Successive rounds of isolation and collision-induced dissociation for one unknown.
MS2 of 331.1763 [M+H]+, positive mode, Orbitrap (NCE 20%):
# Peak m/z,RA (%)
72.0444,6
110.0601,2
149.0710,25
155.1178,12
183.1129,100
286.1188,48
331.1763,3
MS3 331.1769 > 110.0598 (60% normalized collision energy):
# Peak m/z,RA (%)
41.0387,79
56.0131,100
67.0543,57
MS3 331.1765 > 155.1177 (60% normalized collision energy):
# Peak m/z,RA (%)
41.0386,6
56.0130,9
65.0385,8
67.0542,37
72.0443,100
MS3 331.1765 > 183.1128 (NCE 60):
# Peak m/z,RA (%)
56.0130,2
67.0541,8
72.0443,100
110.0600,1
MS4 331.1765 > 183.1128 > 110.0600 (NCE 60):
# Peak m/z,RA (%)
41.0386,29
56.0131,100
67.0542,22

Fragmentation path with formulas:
C17H23N4O3+ -(C11H15N3O2)-> C6H8NO+
C17H23N4O3+ -(C9H8N2O2)-> C8H15N2O+
C17H23N4O3+ -(C8H8N2O)-> C9H15N2O2+ -(C3H7NO)-> C6H8NO+
What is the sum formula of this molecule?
C17H22N4O3
Deduced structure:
CN(C)C(=O)N1CCC(C(=O)N(C)c2nc3ccccc3o2)CC1
